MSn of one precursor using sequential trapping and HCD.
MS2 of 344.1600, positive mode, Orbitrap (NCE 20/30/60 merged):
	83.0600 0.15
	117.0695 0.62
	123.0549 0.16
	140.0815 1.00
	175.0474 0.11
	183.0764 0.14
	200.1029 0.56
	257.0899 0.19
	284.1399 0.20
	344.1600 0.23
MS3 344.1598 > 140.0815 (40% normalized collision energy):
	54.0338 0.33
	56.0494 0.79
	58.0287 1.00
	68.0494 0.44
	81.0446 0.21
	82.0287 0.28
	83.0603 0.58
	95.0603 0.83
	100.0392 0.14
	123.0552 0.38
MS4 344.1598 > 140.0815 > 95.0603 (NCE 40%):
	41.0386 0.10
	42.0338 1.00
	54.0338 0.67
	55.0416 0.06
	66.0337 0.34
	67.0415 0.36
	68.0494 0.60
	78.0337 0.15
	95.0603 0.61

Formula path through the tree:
C18H22N3O4+ -(C12H12O3)-> C6H10N3O+ -(CH3NO)-> C5H7N2+
{"adduct": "[M+H]+", "formula": "C18H21N3O4", "smiles": "COC(=O)C(Cc1c[nH]n(C)c1=O)NC(=O)C1Cc2ccccc2C1"}
